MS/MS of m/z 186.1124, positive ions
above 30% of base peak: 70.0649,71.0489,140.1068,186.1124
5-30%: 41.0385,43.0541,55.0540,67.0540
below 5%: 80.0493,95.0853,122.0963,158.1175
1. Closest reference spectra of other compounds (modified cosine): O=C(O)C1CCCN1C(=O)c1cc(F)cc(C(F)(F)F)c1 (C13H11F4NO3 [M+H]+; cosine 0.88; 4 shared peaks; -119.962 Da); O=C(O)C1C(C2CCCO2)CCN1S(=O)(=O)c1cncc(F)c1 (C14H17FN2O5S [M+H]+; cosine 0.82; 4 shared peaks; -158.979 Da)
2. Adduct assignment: [M+H]+
3. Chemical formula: C9H15NO3
4. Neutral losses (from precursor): CH2O2 (formic acid (or H2O + CO)) to 140.1068
5. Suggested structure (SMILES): O=C(O)C1NCCC1C1CCCO1
6. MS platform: Orbitrap ID-X, MSn scans merged into one pseudo-MS2
7. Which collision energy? stepped or merged NCE 20/30/40/60
